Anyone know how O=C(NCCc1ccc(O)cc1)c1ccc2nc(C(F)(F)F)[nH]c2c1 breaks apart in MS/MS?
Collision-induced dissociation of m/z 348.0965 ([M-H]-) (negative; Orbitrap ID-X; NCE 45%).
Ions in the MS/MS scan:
strong (above 30% of base peak): m/z 240.038,228.038
medium (5-30%): m/z 348.096 [C17H13F3N3O2-],185.032 [C8H4F3N2-],184.024 [C8H3F3N2-]
weak (below 5%): m/z 218.036,160.024,210.027 [C9H3F3N3-],261.089,198.040
